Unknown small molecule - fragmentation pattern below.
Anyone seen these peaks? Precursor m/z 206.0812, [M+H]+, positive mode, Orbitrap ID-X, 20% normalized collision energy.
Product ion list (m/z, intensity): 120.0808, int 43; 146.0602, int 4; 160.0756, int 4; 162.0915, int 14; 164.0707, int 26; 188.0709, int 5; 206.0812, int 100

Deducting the [M+H]+ adduct from the precursor gives 206.0812 - 1.0073 = 205.0739 Da.
Entry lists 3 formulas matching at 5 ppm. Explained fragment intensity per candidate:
C11H11NO3 +0.1 ppm, 100%
C9H13F2NS +1.2 ppm, 45%
C6H12ClN5O +4.3 ppm, 4%
m/z 164.0707 fits C11H11NO3 (as C9H10NO2+) and rules out C9H13F2NS.
Top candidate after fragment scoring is C11H11NO3 at +0.1 ppm with RDBE 7.
Interpretation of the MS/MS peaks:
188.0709 C11H10NO2+, loss of water (H2O)
164.0707 C9H10NO2+, loss of ketene (C2H2O)
162.0915 C10H12NO+, loss of carbon dioxide (CO2)
160.0756 C10H10NO+, loss of formic acid (or H2O + CO) (CH2O2)
146.0602 C9H8NO+, loss of C2H4O2
120.0808 C8H10N+, loss of C3H2O3
Fragment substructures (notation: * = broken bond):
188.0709 *C(=O)c1ccc2c(c1)CCN2C(C)=O
164.0707 *N1CCc2cc(C(=O)O)ccc21
162.0915 *c1ccc2c(c1)CCN2C(C)=O
160.0756 *c1ccc2c(c1)CCN2C(C)=O
Everything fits 1-acetylindoline-5-carboxylic acid, C11H11NO3, SMILES CC(=O)N1CCc2cc(C(=O)O)ccc21.
